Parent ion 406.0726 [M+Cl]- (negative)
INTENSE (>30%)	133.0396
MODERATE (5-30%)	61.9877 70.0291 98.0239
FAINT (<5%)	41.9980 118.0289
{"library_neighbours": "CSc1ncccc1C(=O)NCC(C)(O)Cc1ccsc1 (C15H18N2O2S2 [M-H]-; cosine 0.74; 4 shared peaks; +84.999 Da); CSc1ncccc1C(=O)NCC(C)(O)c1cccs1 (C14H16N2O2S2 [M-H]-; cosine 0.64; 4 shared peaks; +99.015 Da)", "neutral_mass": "371.1037", "formula": "C19H18ClN3O3", "groups": "amide, benzene ring, aryl chloride", "name": "N-(1,2-BENZOXAZOL-3-YL)-N'-[2-(4-CHLOROPHENYL)ETHYL]BUTANEDIAMIDE", "smiles": "O=C(CCC(=O)Nc1noc2ccccc12)NCCc1ccc(Cl)cc1", "instrument": "Orbitrap ID-X", "collision_energy": "60% (normalized)"}
